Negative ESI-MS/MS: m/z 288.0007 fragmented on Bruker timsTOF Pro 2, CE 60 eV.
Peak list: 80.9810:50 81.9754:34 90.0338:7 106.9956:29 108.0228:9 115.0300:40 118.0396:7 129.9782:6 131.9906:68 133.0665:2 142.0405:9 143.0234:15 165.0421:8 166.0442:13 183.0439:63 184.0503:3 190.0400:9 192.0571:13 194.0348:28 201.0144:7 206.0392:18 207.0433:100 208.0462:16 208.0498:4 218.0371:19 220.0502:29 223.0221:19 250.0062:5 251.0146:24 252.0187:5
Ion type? [M-H]-. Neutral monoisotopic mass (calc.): 289.0077. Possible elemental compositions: C13H8ClN3OS (+1.1 ppm), C10H3N5O6 (-1.2 ppm), C12H8N3O2PS (+1.7 ppm), C6H10F2N3O4PS (-6.2 ppm); 50 CHNOPSFCl formulas within 10 ppm. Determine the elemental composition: C13H8ClN3OS. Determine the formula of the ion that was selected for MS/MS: C13H7ClN3OS-. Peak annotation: 142.0405 C8H4N3-, 106.9956 C6H3S-, 80.9810 C4HS-. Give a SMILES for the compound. C(=Cc1nc2cnccc2c(=O)[nH]1)c1ccc(Cl)s1.
